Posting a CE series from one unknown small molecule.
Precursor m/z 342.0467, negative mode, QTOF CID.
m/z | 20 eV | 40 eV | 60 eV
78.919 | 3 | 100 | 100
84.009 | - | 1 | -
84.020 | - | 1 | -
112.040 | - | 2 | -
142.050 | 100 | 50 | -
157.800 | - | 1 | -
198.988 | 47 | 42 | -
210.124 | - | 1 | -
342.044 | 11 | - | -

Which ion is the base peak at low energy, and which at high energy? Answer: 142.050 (C6H8NO3-) and 78.919 (Br-), respectively.
Adduct	[M-H]-
Fragments	198.988 C7H8BrN2-; 142.050 C6H8NO3-; 78.919 Br-
Formula	C13H18BrN3O3
Smiles	Cc1ncc(NC(=O)NC2(CO)CCOC2)c(C)c1Br
